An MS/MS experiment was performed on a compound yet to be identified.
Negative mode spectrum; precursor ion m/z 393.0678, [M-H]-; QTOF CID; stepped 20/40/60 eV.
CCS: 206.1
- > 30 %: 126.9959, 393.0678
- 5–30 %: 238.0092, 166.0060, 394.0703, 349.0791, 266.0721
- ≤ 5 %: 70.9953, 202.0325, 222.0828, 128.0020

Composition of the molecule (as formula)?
C18H19ClN2O4S
2D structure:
Cc1nc(COc2ccc(Cl)cc2)sc1C(=O)N1CCC(C)(C(=O)O)C1
What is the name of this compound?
1-{2-[(4-chlorophenoxy)methyl]-4-methyl-1,3-thiazole-5-carbonyl}-3-methylpyrrolidine-3-carboxylic acid
